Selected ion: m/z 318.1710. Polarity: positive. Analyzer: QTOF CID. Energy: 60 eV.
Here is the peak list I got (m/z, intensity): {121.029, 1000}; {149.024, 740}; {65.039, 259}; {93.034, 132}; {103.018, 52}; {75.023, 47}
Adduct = [M+H]+
Neutral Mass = 317.1627
Formula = C18H23NO4
Rdbe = 8
Smiles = O=C(O)c1cccc(C(=O)N2CCC(OC3CCCC3)CC2)c1
